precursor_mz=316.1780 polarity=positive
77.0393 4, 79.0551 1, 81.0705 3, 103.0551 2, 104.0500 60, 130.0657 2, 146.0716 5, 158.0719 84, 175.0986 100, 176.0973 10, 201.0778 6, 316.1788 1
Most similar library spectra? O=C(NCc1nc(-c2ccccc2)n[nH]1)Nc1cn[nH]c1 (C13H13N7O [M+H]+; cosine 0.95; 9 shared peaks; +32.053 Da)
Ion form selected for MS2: [M+H]+
Which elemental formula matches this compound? C16H21N5O2
Which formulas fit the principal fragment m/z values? 201.0778 C10H9N4O+, 175.0986 C9H11N4+, 158.0719 C9H8N3+, 146.0716 C8H8N3+, 104.0500 C7H6N+, 77.0393 C6H5+
SMILES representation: O=C(NCc1nc(-c2ccccc2)n[nH]1)NC1CCC(O)CC1
Which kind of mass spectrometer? Bruker timsTOF Pro 2
CE: stepped 20/40/60 eV
Collision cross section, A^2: 184.3
